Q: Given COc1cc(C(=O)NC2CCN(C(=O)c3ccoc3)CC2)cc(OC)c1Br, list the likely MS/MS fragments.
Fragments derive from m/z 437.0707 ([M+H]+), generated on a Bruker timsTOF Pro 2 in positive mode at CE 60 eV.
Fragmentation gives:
78.0465|25,95.0130|100
108.0572|47,154.9495|41
184.9239|18,186.9758|21
199.9471|42,214.9700|20
Collision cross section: 199.1
